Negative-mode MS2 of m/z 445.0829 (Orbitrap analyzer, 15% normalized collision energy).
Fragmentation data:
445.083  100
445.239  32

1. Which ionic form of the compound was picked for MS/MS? [M+Cl]-
2. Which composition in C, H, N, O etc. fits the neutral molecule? C19H23FN2O3S2
3. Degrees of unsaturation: 9
